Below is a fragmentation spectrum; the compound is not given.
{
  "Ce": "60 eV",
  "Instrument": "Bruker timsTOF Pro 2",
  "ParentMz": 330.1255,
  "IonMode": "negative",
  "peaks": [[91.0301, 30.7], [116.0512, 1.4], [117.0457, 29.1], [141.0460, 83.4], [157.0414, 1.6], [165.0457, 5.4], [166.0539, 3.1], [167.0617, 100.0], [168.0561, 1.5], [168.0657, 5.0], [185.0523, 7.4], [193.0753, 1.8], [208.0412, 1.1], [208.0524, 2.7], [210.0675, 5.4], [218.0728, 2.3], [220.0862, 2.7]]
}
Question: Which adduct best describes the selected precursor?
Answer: [M-H]-
Question: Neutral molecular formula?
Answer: C17H18FN3O3
Question: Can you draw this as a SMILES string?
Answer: n1cccc(C(=O)NCC2COCCO2)c1Nc1ccccc1F
